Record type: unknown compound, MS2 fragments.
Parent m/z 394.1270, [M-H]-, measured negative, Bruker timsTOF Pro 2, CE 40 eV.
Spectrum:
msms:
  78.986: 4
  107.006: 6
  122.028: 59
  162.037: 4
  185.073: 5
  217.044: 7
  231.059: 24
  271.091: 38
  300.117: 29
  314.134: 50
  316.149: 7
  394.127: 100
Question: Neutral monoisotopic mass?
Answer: 395.1337
Question: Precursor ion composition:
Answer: C18H24N3O3S2-
Question: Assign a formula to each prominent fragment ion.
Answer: 314.134 C17H20N3OS-, 300.117 C16H18N3OS-, 271.091 C15H15N2OS-, 231.059 C12H11N2OS-, 122.028 C3H8NO2S-
Question: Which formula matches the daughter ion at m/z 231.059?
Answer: C12H11N2OS-
Question: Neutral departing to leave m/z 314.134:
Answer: CH4O2S
Question: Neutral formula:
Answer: C18H25N3O3S2
Question: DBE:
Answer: 8
Question: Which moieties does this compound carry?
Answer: amide; sulfonamide; piperidine; thiophene
Question: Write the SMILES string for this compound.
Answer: CCN(C1CCN(C(=O)c2c[nH]cc2-c2ccc(C)s2)CC1)S(C)(=O)=O
